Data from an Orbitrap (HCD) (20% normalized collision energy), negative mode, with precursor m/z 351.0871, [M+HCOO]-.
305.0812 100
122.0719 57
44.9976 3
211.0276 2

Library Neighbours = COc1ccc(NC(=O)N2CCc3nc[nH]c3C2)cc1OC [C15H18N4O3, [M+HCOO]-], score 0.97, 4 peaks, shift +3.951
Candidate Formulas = C6H17Cl2FN8O (+0.8 ppm), C14H15ClN4O2 (+1.8 ppm), C14H23ClOS2 (+3.3 ppm), C13H20Cl2N2O2 (-4.2 ppm); 33 CHNOPSFCl formulas within 5 ppm
Formula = C14H15ClN4O2
Precursor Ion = C15H16ClN4O4-
Neutral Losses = CH2O2 (formic acid from the adduct) to 305.0812
Smiles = COc1ccc(Cl)cc1NC(=O)N1CCc2nc[nH]c2C1
Name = N-(5-CHLORO-2-METHOXYPHENYL)-1H,4H,5H,6H,7H-IMIDAZO[4,5-C]PYRIDINE-5-CARBOXAMIDE
